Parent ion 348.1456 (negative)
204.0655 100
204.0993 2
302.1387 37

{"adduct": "[M+HCOO]-", "candidate_formulas": "C17H21NO4 (+1.1 ppm), C12H24F3NO2S (-1.9 ppm), C10H18F5N5 (-2.8 ppm); 11 CHNOPSFCl formulas within 5 ppm", "formula": "C17H21NO4", "fragments": "302.1387 C17H20NO4-", "smiles": "COc1ccc(NC(=O)C2CC(=O)OC23CCCCC3)cc1", "instrument": "Orbitrap ID-X", "collision_energy": "NCE 15"}
